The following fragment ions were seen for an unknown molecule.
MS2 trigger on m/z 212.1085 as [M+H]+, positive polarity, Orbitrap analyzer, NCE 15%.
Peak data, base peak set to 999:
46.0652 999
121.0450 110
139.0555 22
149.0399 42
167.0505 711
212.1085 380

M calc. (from [M+H]+): 212.1085 - 1.0073 = 211.1012 Da
Tolerance 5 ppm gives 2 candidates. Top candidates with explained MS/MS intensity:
C11H14FNO2 +1.7 ppm, 98%
C8H15F2NO3 -3.7 ppm, 53%
C11H14FNO2 (+1.7 ppm, RDBE 5) gives the best fit to the product ions.
MS2 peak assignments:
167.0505 C9H8FO2+, loss of dimethylamine or ethylamine (C2H7N)
149.0399 C9H6FO+, loss of C2H9NO
121.0450 C8H6F+, loss of C3H9NO2
46.0652 C2H8N+, loss of C9H7FO2
Portions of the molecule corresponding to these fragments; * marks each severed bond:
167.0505 *C(C)(C(=O)O)c1ccc(F)cc1
149.0399 *C(=O)C(*)(C)c1ccc(F)cc1
121.0450 *C(*)(C)c1ccc(F)cc1
Formula C11H14FNO2 - structure CN(C)C(C)(C(=O)O)c1ccc(F)cc1.
